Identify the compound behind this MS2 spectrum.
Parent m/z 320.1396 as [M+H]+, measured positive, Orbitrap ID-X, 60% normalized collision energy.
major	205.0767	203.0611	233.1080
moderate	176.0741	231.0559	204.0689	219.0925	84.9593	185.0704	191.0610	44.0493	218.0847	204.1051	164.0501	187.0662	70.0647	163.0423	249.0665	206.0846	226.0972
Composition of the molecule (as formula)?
C16H18FN3O3
What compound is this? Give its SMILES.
CCn1cc(C(=O)O)c(=O)c2cc(F)c(N3CCNCC3)cc21
Identity:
norfloxacin
